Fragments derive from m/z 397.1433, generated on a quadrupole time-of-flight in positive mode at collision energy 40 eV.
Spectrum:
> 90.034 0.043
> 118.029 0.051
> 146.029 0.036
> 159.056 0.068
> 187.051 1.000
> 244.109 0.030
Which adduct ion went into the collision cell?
[M+H]+
Which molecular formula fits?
C21H21ClN4O2
Report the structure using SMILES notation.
Cc1nnc(-c2ccc(C(=O)N3CCCN(c4ccccc4Cl)CC3)cc2)o1
